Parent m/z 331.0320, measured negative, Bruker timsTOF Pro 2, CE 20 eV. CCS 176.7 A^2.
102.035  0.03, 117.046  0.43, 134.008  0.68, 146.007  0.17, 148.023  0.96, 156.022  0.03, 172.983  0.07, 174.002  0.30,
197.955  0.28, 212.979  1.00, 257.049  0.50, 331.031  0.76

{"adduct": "[M-H]-", "formula": "C16H13ClN2O2S", "fragments": "212.979 C9H6ClO2S-, 197.955 C8H3ClO2S-, 174.002 C9H4NOS-, 156.022 C7H7ClNO-, 148.023 C8H6NS-, 146.007 C8H4NS-, 134.008 C7H4NS-, 102.035 C7H4N-", "groups": "amide; methoxy; nitrile; thioether; benzene ring; aryl chloride", "smiles": "COc1ccc(Cl)c(NC(=O)CSc2ccc(C#N)cc2)c1", "name": "N-(2-chloro-5-methoxyphenyl)-2-[(4-cyanophenyl)sulfanyl]acetamide"}
